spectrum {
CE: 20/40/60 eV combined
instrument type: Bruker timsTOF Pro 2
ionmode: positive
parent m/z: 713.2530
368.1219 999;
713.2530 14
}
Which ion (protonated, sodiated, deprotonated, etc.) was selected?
[2M+Na]+
Molecular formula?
C17H19N3O5
Give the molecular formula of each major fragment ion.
368.1219 C17H19N3NaO5+
